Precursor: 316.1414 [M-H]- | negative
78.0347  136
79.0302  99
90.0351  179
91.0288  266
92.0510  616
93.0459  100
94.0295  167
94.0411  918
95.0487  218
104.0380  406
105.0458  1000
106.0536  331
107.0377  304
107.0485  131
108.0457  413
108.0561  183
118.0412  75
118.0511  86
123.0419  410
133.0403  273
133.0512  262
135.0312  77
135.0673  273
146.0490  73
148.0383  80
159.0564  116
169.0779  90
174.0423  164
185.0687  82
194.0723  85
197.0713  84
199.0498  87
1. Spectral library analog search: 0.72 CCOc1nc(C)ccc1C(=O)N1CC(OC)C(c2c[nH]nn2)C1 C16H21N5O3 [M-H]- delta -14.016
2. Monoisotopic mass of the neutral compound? 317.1488
3. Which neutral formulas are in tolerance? C11H24FNO8 (+0.3 ppm), C13H21F2N5S (+0.3 ppm), C15H19N5O3 (-0.4 ppm), C12H25F2NO4S (+4.5 ppm), C11H25ClFN3O4 (-9.7 ppm); 31 CHNOPSFCl formulas within 10 ppm
4. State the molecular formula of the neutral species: C15H19N5O3
5. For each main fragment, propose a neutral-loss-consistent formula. 105.0458 C6H5N2-; 94.0411 C4H4N3-; 92.0510 C6H6N-
6. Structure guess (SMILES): c1(C(=O)N2CC(OC)C(c3c[nH]nn3)C2)ccc(C)nc1OC
7. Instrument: Bruker timsTOF Pro 2
8. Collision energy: 60 eV
9. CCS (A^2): 181.8
